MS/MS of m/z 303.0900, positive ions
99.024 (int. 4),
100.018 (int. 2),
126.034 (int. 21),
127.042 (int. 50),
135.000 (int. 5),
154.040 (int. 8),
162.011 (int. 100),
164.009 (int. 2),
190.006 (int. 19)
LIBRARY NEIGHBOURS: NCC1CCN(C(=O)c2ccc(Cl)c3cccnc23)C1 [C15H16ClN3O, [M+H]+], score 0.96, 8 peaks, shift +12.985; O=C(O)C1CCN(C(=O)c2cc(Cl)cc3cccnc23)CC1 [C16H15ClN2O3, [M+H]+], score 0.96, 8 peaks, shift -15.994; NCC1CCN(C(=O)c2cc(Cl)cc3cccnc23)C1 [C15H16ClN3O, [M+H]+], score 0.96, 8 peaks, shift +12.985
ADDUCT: [M+H]+
NEUTRAL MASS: 302.0822
CANDIDATE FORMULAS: C13H18O6S (+1.0 ppm), C16H15ClN2O2 (+1.7 ppm), C10H16F2O8 (+4.6 ppm), C9H9F3N8O (-8.0 ppm); 55 CHNOPSFCl formulas within 10 ppm
FORMULA: C16H15ClN2O2
PRECURSOR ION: C16H16ClN2O2+
FRAGMENTS: 190.006 C10H5ClNO+, 162.011 C9H5ClN+, 127.042 C9H5N+, 126.034 C9H4N+
RDBE: 10
SMILES: C12(CO)CC1CN(C(=O)c1cc(Cl)cc3cccnc13)C2
INSTRUMENT: Bruker timsTOF Pro 2
COLLISION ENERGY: 60 eV
CCS: 167.5
